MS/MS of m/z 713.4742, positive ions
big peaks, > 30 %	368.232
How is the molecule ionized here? [2M+Na]+. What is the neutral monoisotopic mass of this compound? 345.2416. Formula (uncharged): C20H31N3O2. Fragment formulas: 368.232 C20H31N3NaO2+. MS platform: Bruker timsTOF Pro 2. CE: 20 eV. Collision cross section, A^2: 274.1.
